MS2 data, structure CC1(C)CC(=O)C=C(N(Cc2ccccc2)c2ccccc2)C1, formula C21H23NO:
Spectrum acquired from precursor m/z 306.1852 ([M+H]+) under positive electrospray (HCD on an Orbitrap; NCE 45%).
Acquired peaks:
dominant (above 30% of base peak): m/z 91.0542 [C7H7+]
intermediate (5-30%): m/z 306.1853 [C21H24NO+] 215.1306 [C14H17NO+] 159.0678 [C10H9NO+]
minor (below 5%): m/z 83.0491 [C5H7O+]
